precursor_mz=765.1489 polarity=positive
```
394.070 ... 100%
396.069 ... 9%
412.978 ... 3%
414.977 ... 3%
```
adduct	[2M+Na]+
formula	C17H16F3NO3S
precursor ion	C34H32F6N2NaO6S2+
instrument	Bruker timsTOF Pro 2
collision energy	20 eV
ccs	245.2
